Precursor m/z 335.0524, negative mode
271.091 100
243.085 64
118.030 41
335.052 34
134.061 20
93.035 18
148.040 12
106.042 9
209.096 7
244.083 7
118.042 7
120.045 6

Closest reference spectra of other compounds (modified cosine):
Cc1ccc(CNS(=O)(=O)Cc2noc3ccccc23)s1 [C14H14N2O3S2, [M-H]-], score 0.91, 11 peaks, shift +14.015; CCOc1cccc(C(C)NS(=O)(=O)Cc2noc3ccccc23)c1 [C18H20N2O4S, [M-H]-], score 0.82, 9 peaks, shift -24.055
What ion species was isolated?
[M-H]-
Give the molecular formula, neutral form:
C15H16N2O3S2
Composition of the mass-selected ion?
C15H15N2O3S2-
Output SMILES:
CCc1ccsc1CNS(=O)(=O)Cc1noc2ccccc12
Instrument:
Bruker timsTOF Pro 2
Which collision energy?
stepped 20/40/60 eV
CCS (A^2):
174.9
